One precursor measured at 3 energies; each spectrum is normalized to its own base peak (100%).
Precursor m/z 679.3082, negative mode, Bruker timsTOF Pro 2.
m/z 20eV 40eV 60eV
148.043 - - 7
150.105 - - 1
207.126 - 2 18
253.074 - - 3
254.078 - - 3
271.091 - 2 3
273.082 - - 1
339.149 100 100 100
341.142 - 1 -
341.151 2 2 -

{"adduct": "[2M-H]-", "formula": "C15H24N4O3S", "smiles": "C(CC1CC1)S(=O)(=O)NCC1CC(=O)N(C)C1c1nccn1C"}
